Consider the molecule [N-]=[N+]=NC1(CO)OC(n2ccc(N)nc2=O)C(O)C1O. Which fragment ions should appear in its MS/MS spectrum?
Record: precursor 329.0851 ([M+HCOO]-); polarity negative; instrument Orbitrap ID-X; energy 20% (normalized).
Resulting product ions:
87.009: 215 "C3H3O3-"
109.041: 106 "C5H5N2O-"
110.036: 1000 "C4H4N3O-"
129.019: 109 "C5H5O4-"
150.031: 122 "C6H4N3O2-"
152.047: 965 "C6H6N3O2-"
178.062: 68 "C8H8N3O2-"
240.062: 286 "C9H10N3O5-"
